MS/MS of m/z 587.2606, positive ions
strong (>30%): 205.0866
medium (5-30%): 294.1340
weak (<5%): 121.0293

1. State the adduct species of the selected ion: [2M+H]+
2. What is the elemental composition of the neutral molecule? C15H19NO5
3. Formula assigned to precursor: C30H39N2O10+
4. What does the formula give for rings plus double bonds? 7
5. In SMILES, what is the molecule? CC(NC(=O)c1cccc(OCC2CCCO2)c1)C(=O)O
6. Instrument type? Bruker timsTOF Pro 2
7. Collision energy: 40 eV
8. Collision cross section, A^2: 234.6
